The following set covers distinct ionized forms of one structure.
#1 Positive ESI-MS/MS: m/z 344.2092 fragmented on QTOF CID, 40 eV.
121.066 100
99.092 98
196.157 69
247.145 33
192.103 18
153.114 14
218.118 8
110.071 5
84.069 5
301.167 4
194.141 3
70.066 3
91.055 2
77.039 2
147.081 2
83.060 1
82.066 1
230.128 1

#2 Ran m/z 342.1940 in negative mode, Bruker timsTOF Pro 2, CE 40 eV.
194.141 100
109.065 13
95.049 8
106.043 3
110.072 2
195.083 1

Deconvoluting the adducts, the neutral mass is 343.2019 from 344.2092 as [M+H]+, 343.2013 from 342.1940 as [M-H]-.
FORMULA	C18H25N5O2
FRAGMENTS	from the [M-H]- precursor, 194.141 C9H16N5-; 109.065 C7H9O-; 95.049 C6H7O-
SMILES	CCc1nc(CN2CCN(C(=O)Cc3ccc(OC)cc3)CC2)n[nH]1
